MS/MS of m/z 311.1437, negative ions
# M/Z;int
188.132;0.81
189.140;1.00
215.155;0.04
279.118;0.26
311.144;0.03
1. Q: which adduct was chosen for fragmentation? [M-H]-
2. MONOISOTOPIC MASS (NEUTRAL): 312.1508
3. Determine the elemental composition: C15H24N2O3S
4. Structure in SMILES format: COCCS(=O)(=O)Nc1cccc(N2CCC(C)CC2)c1
5. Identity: 2-methoxy-N-[3-(4-methylpiperidin-1-yl)phenyl]ethane-1-sulfonamide
6. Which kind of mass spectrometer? Bruker timsTOF Pro 2
7. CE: 40 eV
8. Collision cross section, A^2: 180.5
